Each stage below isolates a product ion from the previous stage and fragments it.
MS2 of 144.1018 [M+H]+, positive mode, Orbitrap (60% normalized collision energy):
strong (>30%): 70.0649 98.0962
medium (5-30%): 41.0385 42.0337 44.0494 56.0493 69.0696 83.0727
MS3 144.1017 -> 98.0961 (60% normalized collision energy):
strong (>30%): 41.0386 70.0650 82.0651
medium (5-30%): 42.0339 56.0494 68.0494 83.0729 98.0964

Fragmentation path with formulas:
C7H14NO2+ -(CH2O2)-> C6H12N+
Which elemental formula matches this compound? C7H13NO2
2D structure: CC1(C(=O)O)CCCNC1
